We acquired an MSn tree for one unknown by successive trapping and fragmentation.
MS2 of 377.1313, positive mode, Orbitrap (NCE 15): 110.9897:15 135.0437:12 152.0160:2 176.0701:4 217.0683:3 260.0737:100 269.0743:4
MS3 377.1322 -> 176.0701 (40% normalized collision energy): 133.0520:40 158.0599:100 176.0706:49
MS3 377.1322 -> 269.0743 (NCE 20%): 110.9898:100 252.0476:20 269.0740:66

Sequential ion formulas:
C22H21N2O2S+ -(C12H11NS)-> C10H10NO2+
C22H21N2O2S+ -(C7H8O)-> C15H13N2OS+
1. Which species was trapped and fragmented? [M+H]+
2. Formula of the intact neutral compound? C22H20N2O2S
3. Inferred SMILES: c1(C(=O)NCC(c2ccc(OC)cc2)c2c[nH]c3ccccc23)cccs1
